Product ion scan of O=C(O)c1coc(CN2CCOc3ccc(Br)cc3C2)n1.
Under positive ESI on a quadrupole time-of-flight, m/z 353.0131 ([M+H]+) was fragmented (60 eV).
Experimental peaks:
++ [5-30%]: m/z 105.0708,134.0724,160.0768,168.9652
+++ [above 30% of base peak]: m/z 131.0503,132.0576,184.9603,240.0030
CCS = 173.4
